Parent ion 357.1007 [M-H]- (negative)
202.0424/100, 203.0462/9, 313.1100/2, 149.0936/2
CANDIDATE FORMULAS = C19H19ClN2O3 (-1.2 ppm), C13H19F4N2O3P (+2.9 ppm), C13H23FO8S (-5.0 ppm), C10H18N10OS2 (-7.5 ppm), C20H17ClF2N2 (+8.8 ppm); 103 CHNOPSFCl formulas within 10 ppm
FORMULA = C19H19ClN2O3
RDBE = 11
GROUPS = carboxylic acid; amide; benzene ring; pyridine; piperidine; aryl chloride
SMILES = C1CC(C(=O)O)CCN1C(=O)c1cc(C2CC2)nc2ccc(Cl)cc12
NAME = 1-(6-chloro-2-cyclopropylquinoline-4-carbonyl)piperidine-4-carboxylic acid
INSTRUMENT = Bruker timsTOF Pro 2
COLLISION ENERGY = 40 eV
CCS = 203.7
